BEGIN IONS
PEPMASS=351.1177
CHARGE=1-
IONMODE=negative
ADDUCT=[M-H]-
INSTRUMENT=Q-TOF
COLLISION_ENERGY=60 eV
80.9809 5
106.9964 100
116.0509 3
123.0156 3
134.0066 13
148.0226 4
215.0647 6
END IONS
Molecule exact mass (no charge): 352.1245
Suggest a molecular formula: C20H20N2O2S
Structure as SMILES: O=C(O)c1ccc(CN2CCC(c3nc4ccccc4s3)CC2)cc1
